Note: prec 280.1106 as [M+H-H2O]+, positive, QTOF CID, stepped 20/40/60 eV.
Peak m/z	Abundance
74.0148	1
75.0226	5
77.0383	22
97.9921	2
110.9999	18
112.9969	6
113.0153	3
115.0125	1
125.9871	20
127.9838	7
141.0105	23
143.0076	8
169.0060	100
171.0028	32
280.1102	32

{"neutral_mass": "297.1132", "formula": "C15H20ClNO3", "fragments": "169.0060 C8H6ClO2+; 141.0105 C7H6ClO+; 125.9871 C6H3ClO+; 110.9999 C6H4Cl+; 77.0383 C6H5+; 75.0226 C6H3+", "groups": "amide; alcohol; methoxy; benzene ring; pyrrolidine; aryl chloride", "smiles": "COc1cc(C(=O)N2CCCC2C(C)(C)O)ccc1Cl"}
